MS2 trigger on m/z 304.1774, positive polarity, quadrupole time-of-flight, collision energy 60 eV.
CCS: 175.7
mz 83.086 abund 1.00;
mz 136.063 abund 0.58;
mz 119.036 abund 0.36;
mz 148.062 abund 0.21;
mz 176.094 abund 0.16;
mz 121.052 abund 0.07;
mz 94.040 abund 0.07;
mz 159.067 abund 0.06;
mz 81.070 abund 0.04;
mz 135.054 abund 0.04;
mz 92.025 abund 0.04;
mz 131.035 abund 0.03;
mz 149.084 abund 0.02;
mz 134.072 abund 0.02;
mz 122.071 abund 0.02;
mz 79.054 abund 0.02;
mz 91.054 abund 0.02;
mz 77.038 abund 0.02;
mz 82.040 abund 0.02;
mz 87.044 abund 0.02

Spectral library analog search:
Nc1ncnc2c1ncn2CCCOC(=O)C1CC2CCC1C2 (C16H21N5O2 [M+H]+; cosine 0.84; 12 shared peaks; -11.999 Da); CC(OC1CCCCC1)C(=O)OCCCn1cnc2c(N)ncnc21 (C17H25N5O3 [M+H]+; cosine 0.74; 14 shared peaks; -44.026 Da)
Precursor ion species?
[M+H]+
Formula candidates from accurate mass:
C10H24F3N5S (-1.1 ppm), C15H21N5O2 (+2.0 ppm), C13H26N3O3P (-3.5 ppm), C15H29NOS2 (+3.5 ppm), C10H19F2N9 (-10.0 ppm); 14 CHNOPSFCl formulas within 10 ppm
Identify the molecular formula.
C15H21N5O2
What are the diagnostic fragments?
136.063 = protonated adenine
2D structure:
Nc1ncnc2c1ncn2CCCOC(=O)C1CCCCC1
